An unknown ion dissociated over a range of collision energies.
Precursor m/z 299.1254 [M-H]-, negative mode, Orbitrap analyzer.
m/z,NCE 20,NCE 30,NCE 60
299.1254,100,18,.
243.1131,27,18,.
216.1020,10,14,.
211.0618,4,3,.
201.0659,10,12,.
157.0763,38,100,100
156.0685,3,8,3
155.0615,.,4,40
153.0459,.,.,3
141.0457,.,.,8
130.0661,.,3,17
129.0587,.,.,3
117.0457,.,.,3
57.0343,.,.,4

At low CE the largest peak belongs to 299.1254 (C14H15N6O2-); by high CE, 157.0763 (C10H9N2-) is largest.
Fragmentation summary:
216.1020 C13H14NO2-, 157.0763 C10H9N2-, 155.0615 C10H7N2-, 130.0661 C9H8N-
Neutral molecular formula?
C14H16N6O2
Elucidated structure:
CC1=C(C(=O)OC(C)C)C(c2cccnc2)n2nnnc2N1
